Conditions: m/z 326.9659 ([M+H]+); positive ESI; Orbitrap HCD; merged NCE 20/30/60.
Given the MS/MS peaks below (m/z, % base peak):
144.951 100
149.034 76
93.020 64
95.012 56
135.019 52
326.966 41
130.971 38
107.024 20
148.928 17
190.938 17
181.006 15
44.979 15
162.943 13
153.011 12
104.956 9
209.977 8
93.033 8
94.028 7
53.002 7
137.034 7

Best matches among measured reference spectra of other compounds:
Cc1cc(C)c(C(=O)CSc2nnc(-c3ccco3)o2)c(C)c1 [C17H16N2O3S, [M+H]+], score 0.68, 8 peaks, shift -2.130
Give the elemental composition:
C12H7ClN2O3S2
Any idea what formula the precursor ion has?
C12H8ClN2O3S2+
Any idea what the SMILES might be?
O=C(CSc1nnc(-c2ccco2)o1)c1ccc(Cl)s1
Exam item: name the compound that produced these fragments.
1-(5-chloro-2-thienyl)-2-{[5-(2-furyl)-1,3,4-oxadiazol-2-yl]sulfanyl}ethanone
